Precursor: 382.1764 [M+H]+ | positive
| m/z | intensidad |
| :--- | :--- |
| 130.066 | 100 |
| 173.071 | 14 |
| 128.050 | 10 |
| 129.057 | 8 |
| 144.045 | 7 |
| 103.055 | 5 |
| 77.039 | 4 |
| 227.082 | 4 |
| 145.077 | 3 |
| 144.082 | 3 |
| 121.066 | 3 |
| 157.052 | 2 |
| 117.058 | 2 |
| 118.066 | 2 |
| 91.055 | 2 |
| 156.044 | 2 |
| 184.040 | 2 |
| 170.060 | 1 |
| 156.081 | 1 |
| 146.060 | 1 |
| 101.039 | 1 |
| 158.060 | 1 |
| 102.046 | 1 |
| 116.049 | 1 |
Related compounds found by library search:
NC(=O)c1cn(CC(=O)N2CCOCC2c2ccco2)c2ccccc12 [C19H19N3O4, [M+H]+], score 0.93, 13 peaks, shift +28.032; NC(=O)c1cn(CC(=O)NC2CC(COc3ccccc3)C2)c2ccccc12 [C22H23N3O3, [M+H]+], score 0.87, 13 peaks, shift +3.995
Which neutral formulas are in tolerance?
C21H23N3O4 (+0.7 ppm), C18H24FN3O5 (-2.3 ppm), C21H24ClN5 (-7.6 ppm), C9H20F5N9O2 (+8.2 ppm), C13H24FN5O7 (+8.3 ppm); 78 CHNOPSFCl formulas within 10 ppm
Formula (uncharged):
C21H23N3O4
Main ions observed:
173.071 C10H9N2O+, 144.045 C9H6NO+, 130.066 C9H8N+, 129.057 C9H7N+, 128.050 C9H6N+
Which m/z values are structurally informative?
130.066 = indolylmethyl (quinolinium); 77.039 = phenyl
Identify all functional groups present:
amide, benzene ring, indole, morpholine, furan
In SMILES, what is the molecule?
CCc1ccc(C2COCCN2C(=O)Cn2cc(C(N)=O)c3ccccc32)o1
Instrument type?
Bruker timsTOF Pro 2
Which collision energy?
60 eV
Collision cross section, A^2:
194.3
